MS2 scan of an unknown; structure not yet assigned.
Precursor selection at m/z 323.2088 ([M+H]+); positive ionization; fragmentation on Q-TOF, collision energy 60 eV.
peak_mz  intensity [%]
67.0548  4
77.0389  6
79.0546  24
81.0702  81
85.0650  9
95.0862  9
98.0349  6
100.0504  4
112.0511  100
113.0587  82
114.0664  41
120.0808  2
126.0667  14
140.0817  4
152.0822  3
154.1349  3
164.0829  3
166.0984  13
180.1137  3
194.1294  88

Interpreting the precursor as [M+H]+ gives M = 323.2088 - 1.0073, i.e. 322.2015 Da.
Neutral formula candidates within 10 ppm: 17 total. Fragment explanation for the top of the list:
C9H26N10OS +1.1 ppm, 94%
C16H26N4O3 +3.2 ppm, 100%
C14H23FN8 -4.5 ppm, 97%
C9H23FN10O2 +8.0 ppm, 97%
Tied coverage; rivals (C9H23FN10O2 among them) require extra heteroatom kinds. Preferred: C16H26N4O3, +3.2 ppm, RDBE 6.
Peak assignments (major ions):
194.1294 C10H16N3O+, loss of C6H11NO2
114.0664 C4H8N3O+, loss of C12H19NO2
113.0587 C6H9O2+, loss of C10H18N4O
112.0511 C4H6N3O+, loss of C12H21NO2
81.0702 C6H9+, loss of C10H18N4O3
Fragment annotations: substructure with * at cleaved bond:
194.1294 *C1CCCCC1Cc1n[nH]c(=O)n1C
114.0664 *Cc1n[nH]c(=O)n1C
113.0587 *C(=O)C1CCOCC1
112.0511 *Cc1n[nH]c(=O)n1C
Identified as Cn1c(CC2CCCCC2NC(=O)C2CCOCC2)n[nH]c1=O (molecular formula C16H26N4O3).
